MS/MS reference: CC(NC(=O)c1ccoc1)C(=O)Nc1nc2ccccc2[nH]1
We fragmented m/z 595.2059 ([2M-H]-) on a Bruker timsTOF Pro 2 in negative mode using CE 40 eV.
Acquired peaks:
- Medium, 5 to 30%: 132.056 [C7H6N3-] 164.036 [C8H6NO3-]
- Large, over 30%: 297.099 [C15H13N4O3-]
